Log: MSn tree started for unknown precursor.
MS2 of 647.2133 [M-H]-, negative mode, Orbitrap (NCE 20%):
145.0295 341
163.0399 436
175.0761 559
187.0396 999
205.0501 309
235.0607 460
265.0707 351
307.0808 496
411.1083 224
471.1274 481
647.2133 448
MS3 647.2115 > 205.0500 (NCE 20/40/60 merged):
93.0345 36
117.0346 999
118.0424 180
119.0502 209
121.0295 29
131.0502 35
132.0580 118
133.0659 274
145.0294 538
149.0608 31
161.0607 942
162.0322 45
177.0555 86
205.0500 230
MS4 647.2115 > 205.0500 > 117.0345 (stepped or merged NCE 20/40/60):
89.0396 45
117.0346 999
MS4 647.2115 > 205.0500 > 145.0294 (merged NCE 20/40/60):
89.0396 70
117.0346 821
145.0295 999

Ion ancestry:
C35H35O12- -(C24H26O8)-> C11H9O4- -(C3H4O3)-> C8H5O-
C35H35O12- -(C24H26O8)-> C11H9O4- -(C2H4O2)-> C9H5O2-
1. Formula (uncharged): C35H36O12
2. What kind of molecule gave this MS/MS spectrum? Phenylpropanoids and polyketides > Cinnamic acids and derivatives > Hydroxycinnamic acids and derivatives
3. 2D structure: CC1CC(OC2OC(COC(=O)C=Cc3ccc(O)cc3)C(OC(=O)C=Cc3ccc(O)cc3)C(O)C2O)Cc2cc(O)cc(O)c21
4. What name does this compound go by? feroxin B
